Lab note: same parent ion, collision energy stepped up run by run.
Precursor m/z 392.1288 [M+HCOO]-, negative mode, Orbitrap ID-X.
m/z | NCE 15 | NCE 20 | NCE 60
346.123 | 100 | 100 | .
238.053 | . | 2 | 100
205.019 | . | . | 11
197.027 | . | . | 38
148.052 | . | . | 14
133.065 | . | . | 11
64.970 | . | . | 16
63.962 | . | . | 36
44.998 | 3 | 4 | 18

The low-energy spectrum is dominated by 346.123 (C17H20N3O3S-), the high-energy spectrum by 238.053 (C11H12NO3S-).
1. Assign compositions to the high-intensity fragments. 346.123 C17H20N3O3S-, 238.053 C11H12NO3S-, 197.027 C9H9O3S-, 133.065 C9H9O-, 64.970 HO2S-, 63.962 O2S-
2. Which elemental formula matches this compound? C17H21N3O3S
3. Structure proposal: CC1Cc2cc(S(=O)(=O)NC3CC(Cn4cccn4)C3)ccc2O1
